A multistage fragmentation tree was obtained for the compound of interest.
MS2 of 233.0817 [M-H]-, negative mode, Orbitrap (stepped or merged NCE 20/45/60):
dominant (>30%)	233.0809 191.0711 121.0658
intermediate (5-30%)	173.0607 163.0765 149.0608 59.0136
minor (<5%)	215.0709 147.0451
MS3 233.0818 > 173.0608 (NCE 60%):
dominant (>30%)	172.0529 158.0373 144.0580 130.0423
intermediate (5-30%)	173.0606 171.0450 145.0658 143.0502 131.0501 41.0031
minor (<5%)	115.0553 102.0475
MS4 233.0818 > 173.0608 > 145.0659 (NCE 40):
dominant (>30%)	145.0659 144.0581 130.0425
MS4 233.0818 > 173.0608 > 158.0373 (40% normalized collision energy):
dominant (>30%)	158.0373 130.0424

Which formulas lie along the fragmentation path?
C13H13O4- -(C2H4O2)-> C11H9O2- -(CO)-> C10H9O-
C13H13O4- -(C2H4O2)-> C11H9O2- -(CH3)-> C10H6O2-
{"formula": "C13H14O4", "class": "Benzenoids / Tetralins", "smiles": "O=C1CC(O)Cc2cc(O)c(C(C)=O)c(C)c21", "name": "GTRI-02"}
